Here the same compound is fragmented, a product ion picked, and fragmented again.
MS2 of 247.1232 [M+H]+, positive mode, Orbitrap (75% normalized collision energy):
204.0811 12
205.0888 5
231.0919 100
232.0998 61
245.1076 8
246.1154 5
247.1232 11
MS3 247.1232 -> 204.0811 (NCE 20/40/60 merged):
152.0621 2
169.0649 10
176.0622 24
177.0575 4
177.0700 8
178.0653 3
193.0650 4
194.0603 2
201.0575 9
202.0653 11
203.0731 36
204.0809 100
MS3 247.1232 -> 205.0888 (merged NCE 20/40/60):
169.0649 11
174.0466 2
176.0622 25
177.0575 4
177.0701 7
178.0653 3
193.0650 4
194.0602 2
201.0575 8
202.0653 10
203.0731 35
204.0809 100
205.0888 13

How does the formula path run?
C17H15N2+ -(C2H5N)-> C15H10N+
C17H15N2+ -(C2H4N)-> C15H11N+
- What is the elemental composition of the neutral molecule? C17H14N2
- Into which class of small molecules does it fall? Carbazoles
- Connectivity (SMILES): Cc1c2ccncc2c(C)c2c1[nH]c1ccccc12
- Give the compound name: ellipticine
